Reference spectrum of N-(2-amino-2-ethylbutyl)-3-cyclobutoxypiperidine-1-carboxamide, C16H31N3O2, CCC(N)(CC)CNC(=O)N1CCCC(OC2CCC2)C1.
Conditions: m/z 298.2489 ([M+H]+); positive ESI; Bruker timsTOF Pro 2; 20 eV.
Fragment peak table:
[84.081,10] / [138.128,8] / [143.118,29] / [156.139,100] / [182.118,7] / [199.145,4] / [227.176,5] / [281.223,56] / [298.249,53]
CCS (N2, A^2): 172.1
